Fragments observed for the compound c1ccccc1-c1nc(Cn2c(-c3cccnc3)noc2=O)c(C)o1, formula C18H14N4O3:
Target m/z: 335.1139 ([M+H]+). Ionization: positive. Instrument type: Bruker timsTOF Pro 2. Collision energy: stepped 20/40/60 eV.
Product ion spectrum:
77.0392 24
104.0501 418
120.0563 26
164.0464 203
172.0769 999
335.1141 131
